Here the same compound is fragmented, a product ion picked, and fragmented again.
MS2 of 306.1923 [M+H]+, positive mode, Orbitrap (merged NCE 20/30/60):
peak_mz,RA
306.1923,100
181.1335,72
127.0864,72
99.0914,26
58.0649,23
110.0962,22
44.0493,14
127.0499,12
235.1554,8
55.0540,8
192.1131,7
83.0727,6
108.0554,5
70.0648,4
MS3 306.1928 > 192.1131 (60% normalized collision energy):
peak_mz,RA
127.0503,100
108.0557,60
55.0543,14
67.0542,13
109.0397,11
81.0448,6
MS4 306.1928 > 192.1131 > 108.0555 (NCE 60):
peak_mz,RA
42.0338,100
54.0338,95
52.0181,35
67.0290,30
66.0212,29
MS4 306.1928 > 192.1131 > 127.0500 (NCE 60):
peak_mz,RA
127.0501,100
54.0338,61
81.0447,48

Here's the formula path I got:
C15H24N5O2+ -(C5H10N2O)-> C10H14N3O+ -(C5H8O)-> C5H6N3+
FORMULA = C15H23N5O2
SMILES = n1(C)cnc(C(=O)NC2CCN(C3CCN(C)C3=O)CC2)c1
